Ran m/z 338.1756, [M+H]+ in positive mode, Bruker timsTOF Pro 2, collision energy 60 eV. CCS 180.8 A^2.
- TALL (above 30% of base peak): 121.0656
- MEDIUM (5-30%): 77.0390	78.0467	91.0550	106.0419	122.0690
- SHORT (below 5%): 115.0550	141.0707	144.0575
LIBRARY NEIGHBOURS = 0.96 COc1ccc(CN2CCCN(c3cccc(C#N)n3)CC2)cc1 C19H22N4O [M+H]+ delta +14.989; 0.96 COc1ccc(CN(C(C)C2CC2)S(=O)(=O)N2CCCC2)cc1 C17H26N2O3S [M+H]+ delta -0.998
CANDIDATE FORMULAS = C21H23NO3 (+1.6 ppm), C13H27N3O5S (+3.5 ppm), C14H20FN7O2 (+6.1 ppm); 35 CHNOPSFCl formulas within 10 ppm
FORMULA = C21H23NO3
FRAGMENTS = 121.0656 C8H9O+; 106.0419 C7H6O+; 91.0550 C7H7+; 78.0467 C6H6+; 77.0390 C6H5+
DIAGNOSTIC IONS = 121.0656 = methoxybenzyl; 91.0550 = benzyl/tropylium; 77.0390 = phenyl
GROUPS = amide; methoxy; benzene ring
SMILES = COc1ccc(CN(C)C(=O)C2CC23CCOc2ccccc23)cc1
